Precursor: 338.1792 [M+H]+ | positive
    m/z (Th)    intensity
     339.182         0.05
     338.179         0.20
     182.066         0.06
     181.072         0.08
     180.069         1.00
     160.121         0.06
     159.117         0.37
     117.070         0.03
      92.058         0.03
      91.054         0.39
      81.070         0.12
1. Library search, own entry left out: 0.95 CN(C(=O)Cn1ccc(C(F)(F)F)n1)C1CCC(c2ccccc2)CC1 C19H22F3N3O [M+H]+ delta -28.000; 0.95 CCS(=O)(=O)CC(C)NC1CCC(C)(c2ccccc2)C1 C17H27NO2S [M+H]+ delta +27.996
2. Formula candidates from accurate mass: C18H27NO3S (+2.3 ppm), C15H26ClF2N3O (-3.9 ppm), C11H21F6N5 (+5.4 ppm), C18H24FNO4 (+8.9 ppm); 29 CHNOPSFCl formulas within 10 ppm
3. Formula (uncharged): C18H27NO3S
4. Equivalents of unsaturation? 6
5. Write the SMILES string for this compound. CC(C)CS(=O)(=O)CC(=O)NC1CCCC1Cc1ccccc1
6. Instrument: Bruker timsTOF Pro 2
7. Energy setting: 20 eV
8. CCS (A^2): 177.8
